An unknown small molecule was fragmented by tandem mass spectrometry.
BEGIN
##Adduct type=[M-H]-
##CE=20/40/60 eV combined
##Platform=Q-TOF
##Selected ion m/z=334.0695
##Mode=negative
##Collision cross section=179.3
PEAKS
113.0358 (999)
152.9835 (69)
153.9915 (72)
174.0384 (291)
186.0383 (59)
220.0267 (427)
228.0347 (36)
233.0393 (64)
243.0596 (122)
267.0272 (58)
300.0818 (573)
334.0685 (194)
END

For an [M-H]- ion, the uncharged species has mass 334.0695 + 1.0073 = 335.0768 Da.
Entry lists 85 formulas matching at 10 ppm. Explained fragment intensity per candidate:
C8H14F4N5O3P -0.8 ppm, 79%
C9H16F3N3O5S +1.5 ppm, 97%
C15H17N3O2S2 +1.7 ppm, 100%
C12H18FN3O3S2 -1.7 ppm, 94%
C10H18ClF3N3O2P -2.8 ppm, 76%
C15H17N3O2S2 explains the most fragment signal, so it is taken as the formula (+1.7 ppm, 9 rings plus double bonds).
Peak-by-peak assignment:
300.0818 C15H14N3O2S-, loss of hydrogen sulfide (H2S)
243.0596 C13H11N2OS-, loss of C2H5NOS
220.0267 C11H10NS2-, loss of C4H6N2O2
174.0384 C10H8NS-, loss of C5H8N2O2S
113.0358 C4H5N2O2-, loss of C11H11NS2
Q: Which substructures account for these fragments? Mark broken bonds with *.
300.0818 *CCc1c(C*)sc(-n2cccc2)c1C(=O)NCC(=O)NC
220.0267 *c1c(-n2cccc2)sc2c1CCSC2
113.0358 *C(=O)NCC(=O)NC
Answer: C15H17N3O2S2, CNC(=O)CNC(=O)c1c(-n2cccc2)sc2c1CCSC2
